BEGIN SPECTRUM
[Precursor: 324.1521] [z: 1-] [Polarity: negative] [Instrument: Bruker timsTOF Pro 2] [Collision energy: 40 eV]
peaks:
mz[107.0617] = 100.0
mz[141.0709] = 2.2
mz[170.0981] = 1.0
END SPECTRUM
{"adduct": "[M-H]-", "formula": "C19H20FN3O", "name": "4-[(2-fluorophenyl)methylidene]-N-(2-methylpyridin-4-yl)piperidine-1-carboxamide", "smiles": "Cc1cc(NC(=O)N2CCC(=Cc3ccccc3F)CC2)ccn1"}
